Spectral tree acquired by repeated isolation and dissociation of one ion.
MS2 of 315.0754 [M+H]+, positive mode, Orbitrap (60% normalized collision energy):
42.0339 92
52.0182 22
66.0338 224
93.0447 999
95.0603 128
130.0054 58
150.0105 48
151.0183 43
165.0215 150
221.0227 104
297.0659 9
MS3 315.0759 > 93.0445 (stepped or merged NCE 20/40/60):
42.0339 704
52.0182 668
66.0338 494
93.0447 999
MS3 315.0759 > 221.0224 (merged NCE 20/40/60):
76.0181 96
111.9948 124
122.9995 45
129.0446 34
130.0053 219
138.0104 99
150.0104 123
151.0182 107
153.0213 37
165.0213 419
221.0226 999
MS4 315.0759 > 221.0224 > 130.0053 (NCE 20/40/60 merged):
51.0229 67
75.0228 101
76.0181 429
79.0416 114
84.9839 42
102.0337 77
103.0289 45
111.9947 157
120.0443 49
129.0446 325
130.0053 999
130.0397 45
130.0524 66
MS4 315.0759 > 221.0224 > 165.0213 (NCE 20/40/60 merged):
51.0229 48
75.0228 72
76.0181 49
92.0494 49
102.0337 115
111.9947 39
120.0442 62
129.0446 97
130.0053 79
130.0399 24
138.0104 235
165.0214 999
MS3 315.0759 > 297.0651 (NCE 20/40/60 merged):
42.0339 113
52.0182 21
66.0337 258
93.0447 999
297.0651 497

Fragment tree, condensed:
C14H12ClN6O+ -(C9H7ClN4O)-> C5H5N2+
C14H12ClN6O+ -(C5H6N2)-> C9H6ClN4O+ -(CN2O)-> C8H6ClN2+
C14H12ClN6O+ -(H2O)-> C14H10ClN6+
Q: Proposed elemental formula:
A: C14H11ClN6O
Q: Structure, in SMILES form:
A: n1c(C(=O)Nc2ccn(-c3ncccc3Cl)n2)ccnc1C
